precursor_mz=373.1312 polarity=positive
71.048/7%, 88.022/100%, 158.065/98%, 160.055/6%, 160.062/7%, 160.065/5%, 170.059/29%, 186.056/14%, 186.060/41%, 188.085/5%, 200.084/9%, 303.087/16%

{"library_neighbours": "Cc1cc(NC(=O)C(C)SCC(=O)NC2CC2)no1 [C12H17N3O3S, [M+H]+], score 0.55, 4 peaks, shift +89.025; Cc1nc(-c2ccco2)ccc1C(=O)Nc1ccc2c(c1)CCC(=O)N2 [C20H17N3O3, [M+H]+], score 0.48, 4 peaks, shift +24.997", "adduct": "[M+H]+", "candidate_formulas": "C15H21ClF4N2O2 (+3.1 ppm), C16H22F2N4S2 (-4.0 ppm), C21H16N4O3 (+4.5 ppm), C18H20N4O3S (-4.5 ppm); 112 CHNOPSFCl formulas within 10 ppm", "formula": "C18H20N4O3S", "smiles": "c1cc(NC(=O)C2CSCN2C(=O)CCC)ccc1Oc1ncccn1", "name": "3-butanoyl-N-[4-(pyrimidin-2-yloxy)phenyl]-1,3-thiazolidine-4-carboxamide", "instrument": "Bruker timsTOF Pro 2", "collision_energy": "20 eV", "ccs": "270.7"}
